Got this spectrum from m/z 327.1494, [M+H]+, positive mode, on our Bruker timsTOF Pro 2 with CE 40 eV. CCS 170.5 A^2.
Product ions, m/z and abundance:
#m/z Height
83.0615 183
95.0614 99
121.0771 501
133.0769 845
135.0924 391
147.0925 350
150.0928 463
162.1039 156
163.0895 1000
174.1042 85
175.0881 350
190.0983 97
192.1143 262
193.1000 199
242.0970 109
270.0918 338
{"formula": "C14H22N4O3S", "smiles": "Cn1ccnc1C1C(CNS(C)(=O)=O)CCC(=O)N1C1CC1"}
